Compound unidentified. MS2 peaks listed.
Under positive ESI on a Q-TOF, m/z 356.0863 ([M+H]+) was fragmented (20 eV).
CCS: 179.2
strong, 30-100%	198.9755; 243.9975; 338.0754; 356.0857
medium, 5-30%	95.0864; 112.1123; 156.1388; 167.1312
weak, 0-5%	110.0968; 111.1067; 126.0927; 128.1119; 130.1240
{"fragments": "338.0754 C16H21BrNO2+, 243.9975 C9H11BrNO2+, 198.9755 C8H8BrO+, 167.1312 C10H17NO+, 112.1123 C7H14N+", "formula": "C16H22BrNO3", "name": "2-(4-bromophenoxy)-N-[2-(hydroxymethyl)cyclohexyl]propanamide", "smiles": "CC(Oc1ccc(Br)cc1)C(=O)NC1CCCCC1CO"}
